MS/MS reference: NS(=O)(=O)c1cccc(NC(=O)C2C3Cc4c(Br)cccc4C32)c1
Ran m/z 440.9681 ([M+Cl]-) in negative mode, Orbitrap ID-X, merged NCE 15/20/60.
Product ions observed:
+++ (above 30% of base peak): m/z 78.9182 171.0225 404.9914
++ (5-30%): m/z 79.9805 107.0609 133.0400 197.0017 222.9754
+ (below 5%): m/z 44.9978 155.0042 232.9597 266.9857 440.9681
